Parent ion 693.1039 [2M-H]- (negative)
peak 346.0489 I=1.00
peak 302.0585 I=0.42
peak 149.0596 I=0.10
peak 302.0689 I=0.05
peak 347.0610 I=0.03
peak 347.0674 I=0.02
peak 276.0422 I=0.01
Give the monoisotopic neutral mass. 347.0561. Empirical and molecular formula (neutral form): C17H14ClNO5. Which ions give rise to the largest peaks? 346.0489 C17H13ClNO5-; 302.0585 C16H13ClNO3-; 149.0596 C9H9O2-. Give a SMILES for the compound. O=C(Cc1ccc2c(c1)OCCO2)Nc1cc(Cl)cc(C(=O)O)c1. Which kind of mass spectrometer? Bruker timsTOF Pro 2. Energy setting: 40 eV. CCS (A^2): 246.4.
